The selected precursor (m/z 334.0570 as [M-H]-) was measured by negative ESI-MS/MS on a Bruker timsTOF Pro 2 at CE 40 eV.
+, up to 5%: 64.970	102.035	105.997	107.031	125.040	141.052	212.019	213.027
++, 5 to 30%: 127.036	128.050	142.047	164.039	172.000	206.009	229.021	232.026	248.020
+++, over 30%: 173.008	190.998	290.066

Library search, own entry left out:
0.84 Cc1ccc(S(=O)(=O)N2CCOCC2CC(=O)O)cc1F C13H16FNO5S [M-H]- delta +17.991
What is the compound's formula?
C13H15F2NO5S
Ion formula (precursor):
C13H14F2NO5S-
What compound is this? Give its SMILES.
O=C(O)CC1COCCN1S(=O)(=O)c1cccc(C(F)F)c1
